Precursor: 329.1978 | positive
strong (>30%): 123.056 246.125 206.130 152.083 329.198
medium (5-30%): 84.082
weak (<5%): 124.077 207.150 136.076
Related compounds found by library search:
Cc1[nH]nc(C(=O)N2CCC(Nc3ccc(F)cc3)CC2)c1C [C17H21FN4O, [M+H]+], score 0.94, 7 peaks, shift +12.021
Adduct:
[M+H]+
Theoretical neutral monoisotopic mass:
328.1899
Empirical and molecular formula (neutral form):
C18H24N4O2
Which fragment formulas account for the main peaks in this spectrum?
206.130 C11H16N3O+, 152.083 C7H10N3O+, 123.056 C6H7N2O+, 84.082 C5H10N+
Connectivity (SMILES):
COc1cccc(NC2CCN(C(=O)c3n[nH]c(C)c3C)CC2)c1
Instrument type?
Bruker timsTOF Pro 2
Collision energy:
20 eV
Collision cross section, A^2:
181.2
